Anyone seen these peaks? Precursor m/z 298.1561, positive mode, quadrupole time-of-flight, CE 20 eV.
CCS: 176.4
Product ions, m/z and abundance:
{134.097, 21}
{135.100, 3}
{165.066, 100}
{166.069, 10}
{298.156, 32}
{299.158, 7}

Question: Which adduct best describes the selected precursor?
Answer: [M+H]+
Question: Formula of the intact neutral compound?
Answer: C17H19N3O2
Question: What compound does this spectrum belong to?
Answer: N-(1,4-dimethyl-6-oxo-1,6-dihydropyridin-3-yl)-1,2,3,4-tetrahydroisoquinoline-2-carboxamide
Question: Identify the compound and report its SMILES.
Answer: Cc1cc(=O)n(C)cc1NC(=O)N1CCc2ccccc2C1
